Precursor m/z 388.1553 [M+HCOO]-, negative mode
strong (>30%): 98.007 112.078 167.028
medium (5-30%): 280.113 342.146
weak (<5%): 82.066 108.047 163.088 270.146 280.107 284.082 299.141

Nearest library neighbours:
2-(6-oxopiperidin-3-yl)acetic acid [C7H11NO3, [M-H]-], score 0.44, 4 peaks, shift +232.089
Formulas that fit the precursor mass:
C15H25N3O4S (+1.5 ppm), C13H27F2N3OS2 (+2.1 ppm), C12H24ClF2N5O2 (-4.6 ppm); 50 CHNOPSFCl formulas within 10 ppm
Predicted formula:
C15H25N3O4S
Label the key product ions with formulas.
167.028 C7H7N2OS-; 112.078 C6H10NO-; 98.007 C4H4NS-
In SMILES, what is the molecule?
Cc1cnc(C(C)NC(=O)NCC2(OCCO)CCOCC2)s1
Which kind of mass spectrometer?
Bruker timsTOF Pro 2
Which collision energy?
40 eV
Collision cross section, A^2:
193.2
